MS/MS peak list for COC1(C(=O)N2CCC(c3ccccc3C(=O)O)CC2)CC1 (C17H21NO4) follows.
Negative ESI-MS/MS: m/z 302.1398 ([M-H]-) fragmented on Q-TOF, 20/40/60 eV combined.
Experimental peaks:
strong (>30%): 226.124 258.150 302.140
medium (5-30%): 108.046 114.056 140.071
weak (<5%): 158.097 186.092 198.093
